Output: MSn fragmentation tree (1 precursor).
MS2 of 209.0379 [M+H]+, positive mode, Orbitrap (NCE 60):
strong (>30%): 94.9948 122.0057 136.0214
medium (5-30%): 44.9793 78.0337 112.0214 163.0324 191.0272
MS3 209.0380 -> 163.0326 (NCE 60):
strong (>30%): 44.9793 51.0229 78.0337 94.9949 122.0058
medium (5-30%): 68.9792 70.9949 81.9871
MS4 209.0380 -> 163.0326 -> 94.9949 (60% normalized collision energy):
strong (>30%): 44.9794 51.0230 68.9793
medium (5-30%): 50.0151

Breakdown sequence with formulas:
C9H9N2O2S+ -(CH2O2)-> C8H7N2S+
Q: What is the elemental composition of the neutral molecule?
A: C9H8N2O2S
Q: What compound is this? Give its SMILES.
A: [nH]1cc(-c2csc(C)n2)cc1C(=O)O
